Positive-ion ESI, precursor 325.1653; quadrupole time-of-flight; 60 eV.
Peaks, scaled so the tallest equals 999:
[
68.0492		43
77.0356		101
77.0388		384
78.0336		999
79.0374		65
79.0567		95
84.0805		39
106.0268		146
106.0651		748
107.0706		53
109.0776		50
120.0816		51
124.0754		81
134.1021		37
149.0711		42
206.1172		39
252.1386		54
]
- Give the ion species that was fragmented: [M+H]+
- Suggest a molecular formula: C18H20N4O2
- Please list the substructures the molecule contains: amide; pyridine; piperazine
- What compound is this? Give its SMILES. CCc1ccnc(C(=O)N2CCN(C(=O)c3cccnc3)CC2)c1
